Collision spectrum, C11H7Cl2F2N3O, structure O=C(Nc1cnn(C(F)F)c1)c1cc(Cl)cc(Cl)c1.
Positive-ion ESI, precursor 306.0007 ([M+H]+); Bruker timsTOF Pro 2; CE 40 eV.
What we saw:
# abundant [30-100%]
144.961 [C6H3Cl2+] 172.956 [C7H3Cl2O+]
# less abundant [5-30%]
183.973 256.004 [C10H8Cl2N3O+]
# low abundance [0-5%]
108.984 [C6H2Cl+] 238.977 [C10H5Cl2N2O+]
Collision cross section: 170.6
